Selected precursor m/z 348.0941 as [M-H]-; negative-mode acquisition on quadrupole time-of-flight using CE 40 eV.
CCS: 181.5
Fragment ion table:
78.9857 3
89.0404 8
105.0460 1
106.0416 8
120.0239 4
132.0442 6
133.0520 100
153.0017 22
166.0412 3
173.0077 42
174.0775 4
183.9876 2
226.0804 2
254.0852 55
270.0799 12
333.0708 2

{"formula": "C15H16FN5O2S", "smiles": "Cc1nnc2ccc(NC(C)c3ccc(S(C)(=O)=O)c(F)c3)nn12"}
